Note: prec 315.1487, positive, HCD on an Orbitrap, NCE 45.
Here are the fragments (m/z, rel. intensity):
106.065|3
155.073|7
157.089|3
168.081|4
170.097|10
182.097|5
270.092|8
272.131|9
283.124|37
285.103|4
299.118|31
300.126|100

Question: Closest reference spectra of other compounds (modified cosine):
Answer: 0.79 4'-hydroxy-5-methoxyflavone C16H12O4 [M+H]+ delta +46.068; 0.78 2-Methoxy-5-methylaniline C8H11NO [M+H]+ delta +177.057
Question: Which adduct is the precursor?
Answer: [M+H]+
Question: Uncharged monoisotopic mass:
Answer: 314.1419
Question: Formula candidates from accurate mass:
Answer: C11H24F2N4S2 (+1.2 ppm), C21H18N2O (-1.6 ppm), C11H24FN2O5P (+2.3 ppm); 19 CHNOPSFCl formulas within 5 ppm
Question: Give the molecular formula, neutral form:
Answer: C21H18N2O
Question: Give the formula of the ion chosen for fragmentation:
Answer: C21H19N2O+
Question: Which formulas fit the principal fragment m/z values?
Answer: 300.126 C20H16N2O+, 299.118 C20H15N2O+, 283.124 C20H15N2+
Question: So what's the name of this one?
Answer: MAZ51
Question: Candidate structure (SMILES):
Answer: c1(N(C)C)ccc(C=C2C(=O)Nc3ccccc32)c2ccccc12
